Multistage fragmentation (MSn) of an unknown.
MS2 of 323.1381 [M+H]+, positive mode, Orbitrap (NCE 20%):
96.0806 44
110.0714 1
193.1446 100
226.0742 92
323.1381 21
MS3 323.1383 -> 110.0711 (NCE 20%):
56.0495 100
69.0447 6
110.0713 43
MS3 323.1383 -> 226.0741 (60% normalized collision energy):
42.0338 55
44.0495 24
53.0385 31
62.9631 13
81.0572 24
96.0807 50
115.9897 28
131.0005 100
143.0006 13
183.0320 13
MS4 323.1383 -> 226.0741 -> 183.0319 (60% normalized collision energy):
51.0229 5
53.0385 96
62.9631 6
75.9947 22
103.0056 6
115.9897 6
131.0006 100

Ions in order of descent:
C14H20ClN6O+ -(C9H12ClN3O)-> C5H8N3+
C14H20ClN6O+ -(C4H7N3)-> C10H13ClN3O+ -(C2H5N)-> C8H8ClN2O+
Provide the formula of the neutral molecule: C14H19ClN6O. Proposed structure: Cc1nnc(CN2CCC(Oc3ncc(Cl)cn3)CC2)n1C.
